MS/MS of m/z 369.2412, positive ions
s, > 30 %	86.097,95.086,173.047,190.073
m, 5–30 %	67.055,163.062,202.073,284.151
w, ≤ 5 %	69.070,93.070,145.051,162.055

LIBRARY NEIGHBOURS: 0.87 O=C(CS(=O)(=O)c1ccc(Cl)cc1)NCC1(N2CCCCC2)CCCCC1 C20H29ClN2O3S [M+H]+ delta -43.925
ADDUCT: [M+H]+
CANDIDATE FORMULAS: C18H33N4O2P (-0.5 ppm), C17H37FN2OS2 (+2.1 ppm), C22H34F2S (-2.7 ppm), C20H28N6O (+4.0 ppm), C25H30F2 (+6.4 ppm); 36 CHNOPSFCl formulas within 10 ppm
FORMULA: C20H28N6O
SMILES: O=C(NCC1(N2CCCCC2)CCCCC1)c1ccnc(-n2cncn2)c1
INSTRUMENT: Bruker timsTOF Pro 2
COLLISION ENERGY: 40 eV
CCS: 194.8
